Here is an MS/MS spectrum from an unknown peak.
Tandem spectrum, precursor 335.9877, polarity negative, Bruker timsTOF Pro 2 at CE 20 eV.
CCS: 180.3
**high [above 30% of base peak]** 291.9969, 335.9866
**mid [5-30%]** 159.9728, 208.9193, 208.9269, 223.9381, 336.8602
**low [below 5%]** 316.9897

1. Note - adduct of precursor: [M-H]-
2. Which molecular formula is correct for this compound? C12H13Cl2NO4S
3. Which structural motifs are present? carboxylic acid, sulfonamide, benzene ring, piperidine, aryl chloride
4. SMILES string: O=C(O)C1CCN(S(=O)(=O)c2ccc(Cl)c(Cl)c2)CC1
